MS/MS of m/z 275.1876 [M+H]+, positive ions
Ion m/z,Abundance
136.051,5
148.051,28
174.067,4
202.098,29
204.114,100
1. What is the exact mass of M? 274.1794
2. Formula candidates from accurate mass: C12H23FN4O2 (-0.7 ppm), C13H27N2O2P (-2.5 ppm), C15H22N4O (+3.5 ppm), C10H22F4N4 (+8.3 ppm), C12H26N4OS (-8.8 ppm); 9 CHNOPSFCl formulas within 10 ppm
3. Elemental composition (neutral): C15H22N4O
4. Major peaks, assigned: 204.114 C11H14N3O+; 202.098 C11H12N3O+; 148.051 C7H6N3O+
5. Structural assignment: O=C(Nc1ccc(N2CCCCC2)nc1)N1CCCC1
6. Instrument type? Bruker timsTOF Pro 2
7. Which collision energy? 40 eV
8. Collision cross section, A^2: 171.1
